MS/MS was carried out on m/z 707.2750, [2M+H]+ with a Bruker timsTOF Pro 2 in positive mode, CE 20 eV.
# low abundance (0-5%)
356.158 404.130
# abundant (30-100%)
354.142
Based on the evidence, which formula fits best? C17H18F3N3O2. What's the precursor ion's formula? C34H37F6N6O4+.
